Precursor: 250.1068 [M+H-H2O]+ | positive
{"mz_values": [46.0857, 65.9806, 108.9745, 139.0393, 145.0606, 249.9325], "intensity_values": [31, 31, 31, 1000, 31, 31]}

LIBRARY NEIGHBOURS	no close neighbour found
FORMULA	C13H17NO5
FRAGMENTS	139.0393 C7H7O3+
GROUPS	carboxylic acid, amide, methoxy, furan
SMILES	COCc1ccc(C(=O)NC2CCC(C(=O)O)C2)o1
NAME	(1S,3R)-3-[5-(methoxymethyl)furan-2-amido]cyclopentane-1-carboxylic acid
INSTRUMENT	Bruker timsTOF Pro 2
COLLISION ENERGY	20 eV
